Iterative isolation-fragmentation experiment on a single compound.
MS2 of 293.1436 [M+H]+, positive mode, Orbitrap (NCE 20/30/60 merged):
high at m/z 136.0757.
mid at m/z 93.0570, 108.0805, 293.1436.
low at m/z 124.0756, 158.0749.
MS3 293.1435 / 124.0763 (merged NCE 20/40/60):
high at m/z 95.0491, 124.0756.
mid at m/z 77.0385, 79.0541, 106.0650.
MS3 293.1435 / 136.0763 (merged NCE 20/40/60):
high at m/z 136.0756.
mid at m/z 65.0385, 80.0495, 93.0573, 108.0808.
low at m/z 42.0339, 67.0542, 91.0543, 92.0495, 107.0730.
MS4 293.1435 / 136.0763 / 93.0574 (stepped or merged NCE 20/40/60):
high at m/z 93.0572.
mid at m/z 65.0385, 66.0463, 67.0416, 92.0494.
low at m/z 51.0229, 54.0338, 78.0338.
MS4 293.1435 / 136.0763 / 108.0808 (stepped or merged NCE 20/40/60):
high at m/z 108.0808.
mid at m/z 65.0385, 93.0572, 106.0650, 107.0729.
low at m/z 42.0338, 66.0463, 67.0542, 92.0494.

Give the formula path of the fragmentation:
C14H21N4OS+, minus C7H11N3S gives C7H10NO+
C14H21N4OS+, minus C6H11N3S gives C8H10NO+, minus C2H3O gives C6H7N+
C14H21N4OS+, minus C6H11N3S gives C8H10NO+, minus CO gives C7H10N+
FORMULA: C14H20N4OS
SMILES: CC(C)(C)c1nsc(NCc2c(C)cc(C)[nH]c2=O)n1
